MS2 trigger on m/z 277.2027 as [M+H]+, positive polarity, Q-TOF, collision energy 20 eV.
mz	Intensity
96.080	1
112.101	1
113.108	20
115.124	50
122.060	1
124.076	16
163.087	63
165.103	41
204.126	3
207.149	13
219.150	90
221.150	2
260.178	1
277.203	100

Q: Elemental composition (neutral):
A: C15H24N4O
Q: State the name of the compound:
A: 5-(3,5-dimethylpiperazine-1-carbonyl)-2-methyl-4-(propan-2-yl)pyrimidine
Q: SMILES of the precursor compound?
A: Cc1ncc(C(=O)N2CC(C)NC(C)C2)c(C(C)C)n1
